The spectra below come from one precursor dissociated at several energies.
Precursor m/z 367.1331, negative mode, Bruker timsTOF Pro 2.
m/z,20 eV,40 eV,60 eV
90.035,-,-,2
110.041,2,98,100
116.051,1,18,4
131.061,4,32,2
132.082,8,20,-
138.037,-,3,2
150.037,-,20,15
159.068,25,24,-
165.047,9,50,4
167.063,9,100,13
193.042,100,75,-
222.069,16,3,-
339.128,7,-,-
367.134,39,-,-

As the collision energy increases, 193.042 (C9H6FN2O2-) gives way to 110.041 (C6H5FN-) as the dominant ion.
adduct	[M-H]-
fragments	193.042 C9H6FN2O2-, 167.063 C8H8FN2O-, 165.047 C8H6FN2O-, 159.068 C8H7N4-, 150.037 C8H5FNO-, 131.061 C8H7N2-, 116.051 C8H6N-, 110.041 C6H5FN-
formula	C18H17FN6O2
smiles	Cc1ccccc1-c1nnn(CC(=O)NCC(=O)Nc2ccc(F)cc2)n1
